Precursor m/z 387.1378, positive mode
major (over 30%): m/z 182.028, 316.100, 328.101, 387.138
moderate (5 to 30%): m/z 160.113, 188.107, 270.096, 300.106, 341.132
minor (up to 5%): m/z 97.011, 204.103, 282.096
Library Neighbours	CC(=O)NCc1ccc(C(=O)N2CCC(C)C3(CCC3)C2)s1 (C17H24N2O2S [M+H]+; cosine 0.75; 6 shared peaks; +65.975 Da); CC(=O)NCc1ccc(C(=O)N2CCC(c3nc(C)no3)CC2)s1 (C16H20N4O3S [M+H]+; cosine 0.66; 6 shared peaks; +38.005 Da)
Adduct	[M+H]+
Candidate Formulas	C20H22N2O4S (+1.3 ppm), C21H18N6S (-2.2 ppm), C11H23ClN6O7 (-3.0 ppm), C11H21F2N6O5P (+6.8 ppm); 140 CHNOPSFCl formulas within 10 ppm
Formula	C20H22N2O4S
Name	1-[5-(acetamidomethyl)thiophene-2-carbonyl]-4-phenylpiperidine-4-carboxylic acid
Smiles	CC(=O)NCc1ccc(C(=O)N2CCC(C(=O)O)(c3ccccc3)CC2)s1
Instrument	Bruker timsTOF Pro 2
Collision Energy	20 eV
Ccs	195.5
